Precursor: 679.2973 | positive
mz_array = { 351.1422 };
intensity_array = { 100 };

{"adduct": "[2M+Na]+", "formula": "C17H20N4O3", "precursor_ion": "C34H40N8NaO6+", "fragments": "351.1422 C17H20N4NaO3+", "instrument": "Bruker timsTOF Pro 2", "collision_energy": "stepped 20/40/60 eV", "ccs": "275.2"}
